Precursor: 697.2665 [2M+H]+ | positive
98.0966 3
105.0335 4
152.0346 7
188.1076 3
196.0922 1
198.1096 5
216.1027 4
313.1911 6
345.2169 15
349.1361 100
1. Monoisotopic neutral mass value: 348.1285
2. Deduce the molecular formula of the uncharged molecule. C18H18F2N2O3
3. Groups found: amide; methoxy; benzene ring; pyridine; piperidine; aryl fluoride
4. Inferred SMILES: COc1cc(=O)[nH]cc1C(=O)N1CCC(c2c(F)cccc2F)CC1
5. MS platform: Bruker timsTOF Pro 2
6. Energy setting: 20/40/60 eV combined
7. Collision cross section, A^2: 273.7
